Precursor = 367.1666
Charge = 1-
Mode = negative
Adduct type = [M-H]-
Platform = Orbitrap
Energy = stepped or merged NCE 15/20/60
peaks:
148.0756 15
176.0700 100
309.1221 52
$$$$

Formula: C21H24N2O4
Compound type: Organooxygen compounds / Ethers
Can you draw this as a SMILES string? CC1(C)OC(C(=O)NCc2ccccc2)C(C(=O)NCc2ccccc2)O1
